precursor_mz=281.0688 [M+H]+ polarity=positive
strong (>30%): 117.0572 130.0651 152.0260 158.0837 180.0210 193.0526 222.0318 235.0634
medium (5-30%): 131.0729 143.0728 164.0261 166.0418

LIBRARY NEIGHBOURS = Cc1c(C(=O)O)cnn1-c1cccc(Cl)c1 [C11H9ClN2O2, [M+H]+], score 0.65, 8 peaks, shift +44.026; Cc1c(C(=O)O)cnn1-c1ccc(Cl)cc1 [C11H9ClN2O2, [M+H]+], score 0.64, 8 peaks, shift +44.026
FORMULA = C13H13ClN2O3
FRAGMENTS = 193.0526 C10H10ClN2+; 158.0837 C10H10N2+; 130.0651 C9H8N+
SMILES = CC(=O)NC(Cc1c[nH]c2c(Cl)cccc12)C(=O)O
INSTRUMENT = Orbitrap ID-X, MSn scans merged into one pseudo-MS2
COLLISION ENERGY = merged NCE 20/30/40/60
